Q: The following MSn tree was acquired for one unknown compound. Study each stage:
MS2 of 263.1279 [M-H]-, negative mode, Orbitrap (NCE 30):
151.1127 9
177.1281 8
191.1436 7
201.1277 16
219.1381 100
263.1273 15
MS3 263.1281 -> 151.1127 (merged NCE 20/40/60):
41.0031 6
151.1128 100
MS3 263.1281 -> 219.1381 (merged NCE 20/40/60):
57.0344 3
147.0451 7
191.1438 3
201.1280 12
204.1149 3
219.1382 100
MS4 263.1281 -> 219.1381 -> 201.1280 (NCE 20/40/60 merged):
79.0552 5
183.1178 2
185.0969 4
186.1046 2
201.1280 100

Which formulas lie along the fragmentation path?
C15H19O4- -(CO2)-> C14H19O2- -(H2O)-> C14H17O-
Neutral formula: C15H20O4. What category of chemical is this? Lipids and lipid-like molecules > Prenol lipids > Terpene lactones. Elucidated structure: CC1=C2CC3OC3(C)CCC3OC3(C)CC2OC1=O. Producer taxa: Vepris unifoliolata, Smyrnium olusatrum.
